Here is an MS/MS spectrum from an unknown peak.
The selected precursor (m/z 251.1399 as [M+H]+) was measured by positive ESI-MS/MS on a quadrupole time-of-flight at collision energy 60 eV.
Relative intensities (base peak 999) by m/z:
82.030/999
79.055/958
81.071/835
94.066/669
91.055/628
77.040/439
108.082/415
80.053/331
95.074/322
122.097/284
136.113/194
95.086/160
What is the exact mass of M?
250.1317
Can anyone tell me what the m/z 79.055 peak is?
C6H7+
From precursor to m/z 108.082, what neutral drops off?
C6H9NO3
Molecular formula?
C13H18N2O3
DBE:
6
Putative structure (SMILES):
OC(=O)C1CC2CCCCC2N1Cc1ccon1
Compound:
1-[(1,2-oxazol-3-yl)methyl]-octahydro-1H-indole-2-carboxylic acid
